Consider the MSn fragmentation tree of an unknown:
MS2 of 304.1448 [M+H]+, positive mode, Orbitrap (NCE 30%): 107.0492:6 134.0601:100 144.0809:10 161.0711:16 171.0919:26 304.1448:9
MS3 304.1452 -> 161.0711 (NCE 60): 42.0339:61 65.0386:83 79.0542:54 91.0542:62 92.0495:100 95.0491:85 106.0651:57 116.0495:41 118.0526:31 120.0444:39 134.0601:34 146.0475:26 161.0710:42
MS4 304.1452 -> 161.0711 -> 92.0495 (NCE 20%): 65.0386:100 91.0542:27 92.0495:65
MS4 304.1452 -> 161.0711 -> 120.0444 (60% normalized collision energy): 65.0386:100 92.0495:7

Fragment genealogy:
C19H18N3O+ -(C10H9N)-> C9H9N2O+ -(C3H3NO)-> C6H6N+
C19H18N3O+ -(C10H9N)-> C9H9N2O+ -(C2H3N)-> C7H6NO+
formula	C19H17N3O
smiles	CN1c2ccccc2C(=O)N2CCc3c([nH]c4ccccc34)C21
name	Evodiamine
